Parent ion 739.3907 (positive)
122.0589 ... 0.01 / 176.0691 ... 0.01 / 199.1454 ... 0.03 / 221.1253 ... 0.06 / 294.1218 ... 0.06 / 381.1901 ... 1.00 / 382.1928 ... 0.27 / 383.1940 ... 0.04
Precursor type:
[2M+Na]+
Which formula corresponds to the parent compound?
C19H26N4O3
Proposed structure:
CN(C)C(=O)CC1(O)CCCN(Cc2nc(Cc3ccccc3)no2)C1
MS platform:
Bruker timsTOF Pro 2
Energy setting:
20/40/60 eV combined
CCS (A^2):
258.6
